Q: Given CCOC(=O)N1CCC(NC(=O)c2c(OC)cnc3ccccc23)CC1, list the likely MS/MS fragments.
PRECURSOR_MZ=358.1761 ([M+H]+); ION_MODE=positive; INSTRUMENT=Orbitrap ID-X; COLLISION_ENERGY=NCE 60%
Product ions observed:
82.0649	15
84.0804	8
143.0362	100
160.0756	14
186.0546	36
